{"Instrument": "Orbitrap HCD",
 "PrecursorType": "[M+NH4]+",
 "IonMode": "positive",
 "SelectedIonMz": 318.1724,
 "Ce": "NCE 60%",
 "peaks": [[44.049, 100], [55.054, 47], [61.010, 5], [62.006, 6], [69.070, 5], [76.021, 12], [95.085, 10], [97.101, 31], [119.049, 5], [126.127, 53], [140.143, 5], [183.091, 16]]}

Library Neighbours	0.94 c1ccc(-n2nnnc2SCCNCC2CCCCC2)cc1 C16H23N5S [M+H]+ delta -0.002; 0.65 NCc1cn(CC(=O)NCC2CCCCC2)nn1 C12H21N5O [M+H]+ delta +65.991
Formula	C16H17FN4O
Groups	benzene ring, pyrazole, aryl fluoride
Smiles	Cc1nnc(OC(C)C)c2nn(-c3ccccc3F)c(C)c12
